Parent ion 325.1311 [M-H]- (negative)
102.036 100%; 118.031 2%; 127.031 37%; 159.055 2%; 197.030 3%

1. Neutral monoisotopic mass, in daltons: 326.1379
2. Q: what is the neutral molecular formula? C17H18N4O3
3. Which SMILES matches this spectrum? Cc1nnc(-c2cccc(C(=O)NC3CC(=O)N(C4CC4)C3)c2)o1
4. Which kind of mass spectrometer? Bruker timsTOF Pro 2
5. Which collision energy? 60 eV
6. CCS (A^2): 187.8
